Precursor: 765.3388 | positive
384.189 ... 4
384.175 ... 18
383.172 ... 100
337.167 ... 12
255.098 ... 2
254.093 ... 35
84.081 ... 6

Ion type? [2M+H]+. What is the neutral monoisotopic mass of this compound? 382.1641. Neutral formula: C20H22N4O4. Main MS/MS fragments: 383.172 C20H23N4O4+, 337.167 C19H21N4O2+, 254.093 C14H12N3O2+. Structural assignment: Cc1ncc(C(=O)Nc2cccc(C(=O)N3CCCCC3C(=O)O)c2)c(C)n1. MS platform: Bruker timsTOF Pro 2. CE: 40 eV. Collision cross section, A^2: 269.3.
